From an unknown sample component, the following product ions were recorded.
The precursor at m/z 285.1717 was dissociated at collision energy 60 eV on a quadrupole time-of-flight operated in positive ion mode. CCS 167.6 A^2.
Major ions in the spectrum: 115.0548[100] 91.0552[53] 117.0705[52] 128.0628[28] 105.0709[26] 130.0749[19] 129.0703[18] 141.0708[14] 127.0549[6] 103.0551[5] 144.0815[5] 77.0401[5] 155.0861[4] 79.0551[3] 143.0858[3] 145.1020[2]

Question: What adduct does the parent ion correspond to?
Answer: [M+H]+
Question: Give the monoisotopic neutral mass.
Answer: 284.1637
Question: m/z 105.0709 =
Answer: C8H9+
Question: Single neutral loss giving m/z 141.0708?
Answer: C5H12N4O
Question: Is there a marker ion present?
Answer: 77.0401 = phenyl
Question: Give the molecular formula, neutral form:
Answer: C16H20N4O
Question: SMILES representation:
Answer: C1CC1(CNC(=O)C(C)n1cncn1)c1ccccc1C
